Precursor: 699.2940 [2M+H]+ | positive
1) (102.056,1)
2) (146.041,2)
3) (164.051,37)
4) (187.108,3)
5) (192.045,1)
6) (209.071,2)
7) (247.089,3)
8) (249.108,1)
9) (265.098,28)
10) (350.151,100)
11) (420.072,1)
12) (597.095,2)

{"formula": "C17H20FN3O4", "fragments": "350.151 C17H21FN3O4+; 265.098 C13H14FN2O3+", "smiles": "N1(C(=O)C2CC(=O)Nc3cc(F)ccc32)CC(OC(=O)NC(C)C)C1", "name": "1-(7-fluoro-2-oxo-1,2,3,4-tetrahydroquinoline-4-carbonyl)azetidin-3-yl N-(propan-2-yl)carbamate", "instrument": "Bruker timsTOF Pro 2", "collision_energy": "stepped 20/40/60 eV", "ccs": "270.7"}
